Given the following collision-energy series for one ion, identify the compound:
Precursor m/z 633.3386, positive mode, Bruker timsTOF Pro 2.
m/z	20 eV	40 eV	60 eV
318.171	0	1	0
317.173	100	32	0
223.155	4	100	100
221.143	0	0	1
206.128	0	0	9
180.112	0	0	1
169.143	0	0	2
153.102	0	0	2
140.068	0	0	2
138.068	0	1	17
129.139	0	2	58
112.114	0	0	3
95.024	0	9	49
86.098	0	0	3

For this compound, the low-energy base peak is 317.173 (C15H21N6O2+) and the high-energy base peak is 223.155 (C11H19N4O+).
Note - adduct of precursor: [2M+H]+
Molecular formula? C15H20N6O2
Give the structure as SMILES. CCCC1CN(C(=O)c2cn[nH]c2)CCN1C(=O)c1cn[nH]c1
